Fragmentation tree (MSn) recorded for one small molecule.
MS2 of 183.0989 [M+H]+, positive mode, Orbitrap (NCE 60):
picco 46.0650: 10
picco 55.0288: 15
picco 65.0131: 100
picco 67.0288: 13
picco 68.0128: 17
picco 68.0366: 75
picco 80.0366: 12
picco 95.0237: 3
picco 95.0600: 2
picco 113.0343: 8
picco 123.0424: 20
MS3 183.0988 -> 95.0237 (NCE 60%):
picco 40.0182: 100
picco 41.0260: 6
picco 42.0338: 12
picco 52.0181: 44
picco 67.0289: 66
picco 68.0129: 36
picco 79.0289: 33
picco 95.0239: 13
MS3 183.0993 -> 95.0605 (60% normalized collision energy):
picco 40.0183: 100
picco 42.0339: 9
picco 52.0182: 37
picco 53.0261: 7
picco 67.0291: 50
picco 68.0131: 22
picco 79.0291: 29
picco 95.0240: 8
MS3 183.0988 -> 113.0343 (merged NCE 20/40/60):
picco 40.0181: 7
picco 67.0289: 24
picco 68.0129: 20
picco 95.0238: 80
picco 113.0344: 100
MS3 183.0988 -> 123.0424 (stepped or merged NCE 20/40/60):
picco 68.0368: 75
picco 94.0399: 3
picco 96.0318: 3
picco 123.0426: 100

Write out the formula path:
C6H11N6O+ -(C2H8N4)-> C4H3N2O+
What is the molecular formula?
C6H10N6O
Based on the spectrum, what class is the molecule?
Organic acids and derivatives > Carboxylic acids and derivatives > Carboxylic acid derivatives
What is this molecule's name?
dacarbazine
Canonical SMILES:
CN(C)N=Nc1nc[nH]c1C(N)=O
